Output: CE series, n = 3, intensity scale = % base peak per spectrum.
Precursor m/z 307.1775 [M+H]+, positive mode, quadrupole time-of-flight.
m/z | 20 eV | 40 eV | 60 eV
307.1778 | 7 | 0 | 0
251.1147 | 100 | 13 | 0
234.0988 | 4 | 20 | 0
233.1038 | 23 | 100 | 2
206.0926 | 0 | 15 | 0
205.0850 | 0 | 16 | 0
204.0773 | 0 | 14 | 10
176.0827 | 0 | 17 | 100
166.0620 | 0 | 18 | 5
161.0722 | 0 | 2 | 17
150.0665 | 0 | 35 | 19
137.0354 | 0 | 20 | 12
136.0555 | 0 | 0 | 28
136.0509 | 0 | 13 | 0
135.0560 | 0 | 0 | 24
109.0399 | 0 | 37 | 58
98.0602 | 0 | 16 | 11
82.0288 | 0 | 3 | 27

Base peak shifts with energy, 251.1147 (C11H15N4O3+) first, then 176.0827 (C9H10N3O+) at the top of the ramp.
Write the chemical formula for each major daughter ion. 251.1147 C11H15N4O3+, 233.1038 C11H13N4O2+, 206.0926 C10H12N3O2+, 204.0773 C10H10N3O2+, 176.0827 C9H10N3O+, 166.0620 C7H8N3O2+, 161.0722 C9H9N2O+, 150.0665 C7H8N3O+
Based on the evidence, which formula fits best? C15H22N4O3
Suggested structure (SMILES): COc1cc(C(=O)NCC2CC(=O)N(C(C)(C)C)C2)ncn1
